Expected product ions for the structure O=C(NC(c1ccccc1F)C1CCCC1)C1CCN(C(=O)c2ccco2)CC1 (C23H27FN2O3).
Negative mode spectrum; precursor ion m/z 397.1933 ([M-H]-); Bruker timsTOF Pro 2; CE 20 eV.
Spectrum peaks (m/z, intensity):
| m/z | rel. int. | ion |
|---|---|---|
| 199.101 | 442 | C13H13NO- |
| 203.083 | 999 | C11H11N2O2- |
| 377.187 | 548 | C23H25N2O3- |
| 397.193 | 739 | C23H26FN2O3- |
